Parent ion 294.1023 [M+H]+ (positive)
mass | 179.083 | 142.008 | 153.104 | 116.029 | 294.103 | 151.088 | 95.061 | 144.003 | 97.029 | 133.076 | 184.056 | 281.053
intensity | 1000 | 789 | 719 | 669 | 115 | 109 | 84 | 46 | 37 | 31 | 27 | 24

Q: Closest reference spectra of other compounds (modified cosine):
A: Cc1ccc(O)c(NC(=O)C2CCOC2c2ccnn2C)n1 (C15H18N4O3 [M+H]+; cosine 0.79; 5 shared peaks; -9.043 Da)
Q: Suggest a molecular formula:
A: C12H15N5O2S
Q: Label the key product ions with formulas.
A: 179.083 C9H11N2O2+; 153.104 C8H13N2O+; 151.088 C8H11N2O+; 142.008 C4H4N3OS+; 133.076 C8H9N2+; 116.029 C3H6N3S+; 97.029 C5H5O2+; 95.061 C5H7N2+
Q: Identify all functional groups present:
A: amide; pyrazole
Q: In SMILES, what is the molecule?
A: Cc1nnc(NC(=O)C2CCOC2c2cnn(C)c2)s1
Q: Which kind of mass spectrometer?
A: Bruker timsTOF Pro 2
Q: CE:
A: 20 eV
Q: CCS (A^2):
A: 163.6
